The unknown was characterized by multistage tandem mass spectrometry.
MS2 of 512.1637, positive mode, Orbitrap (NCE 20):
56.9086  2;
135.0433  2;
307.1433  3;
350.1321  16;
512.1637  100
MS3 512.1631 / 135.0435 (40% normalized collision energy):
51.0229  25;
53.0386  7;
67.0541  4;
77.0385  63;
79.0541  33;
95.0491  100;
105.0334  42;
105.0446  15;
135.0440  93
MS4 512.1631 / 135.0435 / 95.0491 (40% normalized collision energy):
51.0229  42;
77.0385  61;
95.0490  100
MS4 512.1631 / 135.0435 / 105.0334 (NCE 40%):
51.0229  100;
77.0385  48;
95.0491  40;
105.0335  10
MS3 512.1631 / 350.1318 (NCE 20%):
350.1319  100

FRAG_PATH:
C29H26N3O4S+, minus C21H19N3O2S gives C8H7O2+, minus C2O gives C6H7O+
C29H26N3O4S+, minus C21H19N3O2S gives C8H7O2+, minus CH2O gives C7H5O+
C29H26N3O4S+, minus C9H6O3 gives C20H20N3OS+
1. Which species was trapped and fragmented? [M+H]+
2. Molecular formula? C29H25N3O4S
3. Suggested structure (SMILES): Cc1ccccc1C(=O)N1CCc2cc(-c3nc(NC(=O)Cc4ccc5c(c4)OCO5)sc3C)ccc21
